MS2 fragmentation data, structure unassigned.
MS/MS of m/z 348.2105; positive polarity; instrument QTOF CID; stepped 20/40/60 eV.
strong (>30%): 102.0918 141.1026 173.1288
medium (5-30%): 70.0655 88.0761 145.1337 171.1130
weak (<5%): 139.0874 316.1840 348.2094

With [M+H]+ as the ion type, we get M = 348.2105 - 1.0073 = 347.2032.
Note: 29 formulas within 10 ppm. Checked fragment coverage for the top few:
C11H25N9O4 +0.8 ppm, 99%
C16H27F2N3O3 +3.4 ppm, 99%
C15H29N3O6 -6.9 ppm, 98%
The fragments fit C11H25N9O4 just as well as C16H27F2N3O3, but the true formula is C16H27F2N3O3 (+3.4 ppm, RDBE 4).
Consistent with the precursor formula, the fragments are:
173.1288 C8H17N2O2+, loss of C8H11F2NO
171.1130 C8H15N2O2+, loss of C8H13F2NO
145.1337 C7H17N2O+, loss of C9H11F2NO2
141.1026 C7H13N2O+, loss of C9H15F2NO2
102.0918 C5H12NO+, loss of C11H16F2N2O2
88.0761 C4H10NO+, loss of C12H18F2N2O2
70.0655 C4H8N+, loss of C12H20F2N2O3
This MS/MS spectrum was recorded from COCCN1CCCN(C(=O)NCC2CCC(F)(F)CC2)CC1=O, which has the formula C16H27F2N3O3.
